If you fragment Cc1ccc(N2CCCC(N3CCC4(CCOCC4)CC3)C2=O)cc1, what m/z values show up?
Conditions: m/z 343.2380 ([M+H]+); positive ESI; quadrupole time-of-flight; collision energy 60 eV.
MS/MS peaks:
m_z = np.array([79.054,81.070,82.065,91.054,94.065,95.073,108.081,110.097,118.066,120.081,130.066,132.081,144.082,145.089,158.097,160.113,162.128,180.139,184.134,208.170])
int = np.array([9,10,13,26,8,11,75,52,26,22,15,8,15,19,13,100,16,17,10,76])
label = ["C6H7+","C6H9+","C5H8N+","C7H7+","C6H8N+","C6H9N+","C7H10N+","C7H12N+","C8H8N+","C8H10N+","C9H8N+","C9H10N+","C10H10N+","C10H11N+","C11H12N+","C11H14N+","C11H16N+","C11H18NO+","C10H18NO2+","C13H22NO+"]
